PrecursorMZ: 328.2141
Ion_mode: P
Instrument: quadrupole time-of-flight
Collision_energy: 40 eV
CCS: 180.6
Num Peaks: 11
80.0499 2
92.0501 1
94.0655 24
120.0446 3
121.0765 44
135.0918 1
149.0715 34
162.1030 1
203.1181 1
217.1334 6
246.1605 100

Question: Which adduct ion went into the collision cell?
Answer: [M+H]+
Question: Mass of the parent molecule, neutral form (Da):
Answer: 327.2059
Question: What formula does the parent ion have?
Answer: C18H26N5O+
Question: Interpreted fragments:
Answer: 246.1605 C14H20N3O+; 217.1334 C13H17N2O+; 149.0715 C8H9N2O+; 121.0765 C7H9N2+; 94.0655 C6H8N+
Question: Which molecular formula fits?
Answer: C18H25N5O
Question: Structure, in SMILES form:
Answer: Cc1cnn(CC2CCCCN2C(=O)c2ccnc(N(C)C)c2)c1
Question: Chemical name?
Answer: N,N-dimethyl-4-{2-[(4-methyl-1H-pyrazol-1-yl)methyl]piperidine-1-carbonyl}pyridin-2-amine
